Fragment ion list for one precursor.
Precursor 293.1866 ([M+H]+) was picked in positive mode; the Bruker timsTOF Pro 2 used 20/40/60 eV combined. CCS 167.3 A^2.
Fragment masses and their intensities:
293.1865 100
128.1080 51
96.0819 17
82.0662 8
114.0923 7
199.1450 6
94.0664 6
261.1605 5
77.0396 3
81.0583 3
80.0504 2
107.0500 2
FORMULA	C16H24N2O3
SMILES	COC1CC(CN(C)C(=O)COc2ccccc2)N(C)C1
